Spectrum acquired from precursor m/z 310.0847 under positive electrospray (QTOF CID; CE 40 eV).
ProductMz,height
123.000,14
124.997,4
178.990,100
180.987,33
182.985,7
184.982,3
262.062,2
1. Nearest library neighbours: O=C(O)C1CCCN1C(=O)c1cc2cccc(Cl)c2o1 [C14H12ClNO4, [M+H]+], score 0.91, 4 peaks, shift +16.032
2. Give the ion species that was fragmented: [M+H]+
3. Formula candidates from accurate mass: C15H16ClNO4 (+2.1 ppm), C14H16NO5P (+2.6 ppm), C9H18ClF2NO6 (-5.3 ppm), C12H20ClNO4S (-8.8 ppm); 56 CHNOPSFCl formulas within 10 ppm
4. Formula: C15H16ClNO4
5. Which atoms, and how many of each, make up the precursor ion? C15H17ClNO4+
6. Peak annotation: 178.990 C9H4ClO2+, 123.000 C7H4Cl+
7. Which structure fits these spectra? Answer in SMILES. O=C(c1oc2ccccc2c1Cl)N1CCCC(O)(CO)C1
